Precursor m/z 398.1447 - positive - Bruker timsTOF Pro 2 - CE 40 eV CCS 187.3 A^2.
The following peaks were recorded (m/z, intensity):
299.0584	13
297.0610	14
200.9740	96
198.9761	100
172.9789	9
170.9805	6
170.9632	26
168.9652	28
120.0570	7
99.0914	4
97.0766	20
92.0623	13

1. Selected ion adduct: [M+H]+
2. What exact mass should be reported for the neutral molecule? 397.1365
3. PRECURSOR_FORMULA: C18H29BrN3O2+
4. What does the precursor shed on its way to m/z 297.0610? C5H11NO
5. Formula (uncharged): C18H28BrN3O2
6. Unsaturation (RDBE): 6
7. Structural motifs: amide; methoxy; tertiary amine; benzene ring; piperazine; aryl bromide
8. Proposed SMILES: CCC(C)NC(=O)CN1CCN(Cc2cc(Br)ccc2OC)CC1
